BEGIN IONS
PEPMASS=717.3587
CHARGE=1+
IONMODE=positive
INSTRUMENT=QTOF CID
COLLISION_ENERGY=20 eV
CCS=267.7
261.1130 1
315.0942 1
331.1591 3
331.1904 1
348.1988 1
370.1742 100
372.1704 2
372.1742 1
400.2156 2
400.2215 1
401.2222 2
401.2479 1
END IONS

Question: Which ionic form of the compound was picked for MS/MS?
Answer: [2M+Na]+
Question: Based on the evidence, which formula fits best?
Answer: C18H25N3O4
Question: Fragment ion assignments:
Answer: 370.1742 C18H25N3NaO4+
